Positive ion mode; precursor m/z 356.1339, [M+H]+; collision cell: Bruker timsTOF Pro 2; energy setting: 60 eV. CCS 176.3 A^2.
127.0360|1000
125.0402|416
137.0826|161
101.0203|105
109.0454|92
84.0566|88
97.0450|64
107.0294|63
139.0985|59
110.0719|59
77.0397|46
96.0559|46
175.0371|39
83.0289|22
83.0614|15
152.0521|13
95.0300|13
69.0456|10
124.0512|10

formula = C15H16F3N5O2
fragments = 137.0826 C6H9N4+, 125.0402 C7H6FO+, 84.0566 C3H6N3+
smiles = Cc1nc2n(n1)CCN(C(=O)NCc1c(F)cccc1OC(F)F)C2
